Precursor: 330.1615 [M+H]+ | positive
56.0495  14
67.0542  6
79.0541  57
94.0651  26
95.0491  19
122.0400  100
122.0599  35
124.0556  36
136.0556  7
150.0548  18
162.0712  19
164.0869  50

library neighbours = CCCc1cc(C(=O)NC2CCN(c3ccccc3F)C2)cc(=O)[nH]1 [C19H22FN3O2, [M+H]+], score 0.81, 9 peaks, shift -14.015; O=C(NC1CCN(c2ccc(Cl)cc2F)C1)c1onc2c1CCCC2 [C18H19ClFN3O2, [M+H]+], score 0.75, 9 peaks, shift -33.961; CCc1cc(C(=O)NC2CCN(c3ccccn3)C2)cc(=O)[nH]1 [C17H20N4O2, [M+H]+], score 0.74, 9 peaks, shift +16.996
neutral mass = 329.1540
candidate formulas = C12H28ClN3O3S (+0.7 ppm), C19H24NO2P (-0.7 ppm), C18H20FN3O2 (+0.8 ppm), C15H24ClF4N (+2.7 ppm); 21 CHNOPSFCl formulas within 5 ppm
formula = C18H20FN3O2
fragments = 164.0869 C10H11FN+, 122.0400 C7H5FN+, 79.0541 C6H7+
groups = amide, aniline nitrogen, benzene ring, pyridine, pyrrolidine, aryl fluoride
smiles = [nH]1c(CC)cc(C(=O)NC2CCN(c3ccccc3F)C2)cc1=O
instrument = Orbitrap ID-X
collision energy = NCE 60
